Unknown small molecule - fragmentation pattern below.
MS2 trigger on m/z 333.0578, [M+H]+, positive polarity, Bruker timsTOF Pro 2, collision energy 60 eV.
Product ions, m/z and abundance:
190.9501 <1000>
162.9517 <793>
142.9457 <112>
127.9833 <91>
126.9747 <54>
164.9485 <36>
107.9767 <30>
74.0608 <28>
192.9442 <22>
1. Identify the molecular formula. C14H15Cl2FN2O2
2. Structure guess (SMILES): C1CC2(CNCCO2)CN1C(=O)c1cc(F)c(Cl)cc1Cl
